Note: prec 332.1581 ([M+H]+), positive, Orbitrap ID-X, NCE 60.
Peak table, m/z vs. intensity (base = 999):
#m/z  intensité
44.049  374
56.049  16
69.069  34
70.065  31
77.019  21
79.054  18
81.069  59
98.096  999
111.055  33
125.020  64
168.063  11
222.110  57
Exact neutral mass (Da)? 331.1508
Parent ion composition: C15H21F3N3O2+
Assigned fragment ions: 222.110 C10H15F3NO+, 125.020 C4H4F3O+, 111.055 C5H7N2O+, 98.096 C6H12N+, 81.069 C6H9+, 70.065 C4H8N+, 69.069 C5H9+, 44.049 C2H6N+
Best-fit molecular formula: C15H20F3N3O2
Sum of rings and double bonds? 6
Assigned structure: Cc1cnc(OCC2CCCN(C(=O)CCC(F)(F)F)C2)nc1
